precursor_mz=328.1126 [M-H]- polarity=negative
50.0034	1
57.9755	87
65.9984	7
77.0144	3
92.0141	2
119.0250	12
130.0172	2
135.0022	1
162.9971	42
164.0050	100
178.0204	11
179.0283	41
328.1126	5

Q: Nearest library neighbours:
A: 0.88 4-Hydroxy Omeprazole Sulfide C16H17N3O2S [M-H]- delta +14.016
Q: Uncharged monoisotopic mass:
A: 329.1198
Q: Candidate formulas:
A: C17H19N3O2S (+0.2 ppm), C9H21ClFN7OS (-0.6 ppm), C14H17F2N3O4 (+3.5 ppm); 27 CHNOPSFCl formulas within 5 ppm
Q: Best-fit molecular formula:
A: C17H19N3O2S
Q: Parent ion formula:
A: C17H18N3O2S-
Q: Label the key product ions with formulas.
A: 179.0283 C8H7N2OS-; 178.0204 C8H6N2OS-; 164.0050 C7H4N2OS-; 162.9971 C7H3N2OS-
Q: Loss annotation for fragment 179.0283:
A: C9H11NO
Q: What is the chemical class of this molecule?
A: Organoheterocyclic compounds > Benzimidazoles
Q: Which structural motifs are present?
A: methoxy, thioether, benzene ring, pyridine, imidazole
Q: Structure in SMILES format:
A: C(Sc1nc2ccc(OC)cc2[nH]1)c1ncc(C)c(OC)c1C
Q: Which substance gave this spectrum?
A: Ufiprazole
Q: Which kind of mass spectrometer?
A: Orbitrap ID-X, MSn scans merged into one pseudo-MS2
Q: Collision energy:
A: NCE 20/30/40/60 merged
